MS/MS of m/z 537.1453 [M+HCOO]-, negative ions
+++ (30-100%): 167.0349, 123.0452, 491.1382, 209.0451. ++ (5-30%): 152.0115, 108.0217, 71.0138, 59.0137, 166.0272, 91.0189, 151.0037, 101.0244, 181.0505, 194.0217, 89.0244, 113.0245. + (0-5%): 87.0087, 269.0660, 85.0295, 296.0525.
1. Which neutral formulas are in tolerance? C15H29ClN4O12 (+0.1 ppm), C20H28O14 (-1.6 ppm), C28H29ClN2S2 (+2.1 ppm), C27H31Cl2FOS (+2.9 ppm), C18H28ClF3N2O8 (-3.1 ppm); 206 CHNOPSFCl formulas within 5 ppm
2. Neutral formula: C20H28O14
3. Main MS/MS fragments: 491.1382 C20H27O14-; 209.0451 C10H9O5-; 167.0349 C8H7O4-; 152.0115 C7H4O4-; 123.0452 C7H7O2-; 108.0217 C6H4O2-; 71.0138 C3H3O2-; 59.0137 C2H3O2-
4. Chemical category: Phenylpropanoids and polyketides > Tannins > Hydrolyzable tannins
5. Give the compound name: 6-O-Vanilloylsucrose
6. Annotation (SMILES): COc1cc(C(=O)OCC2OC(OC3(CO)OC(CO)C(O)C3O)C(O)C(O)C2O)ccc1O
7. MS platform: Orbitrap ID-X
8. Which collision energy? stepped or merged NCE 15/20/60
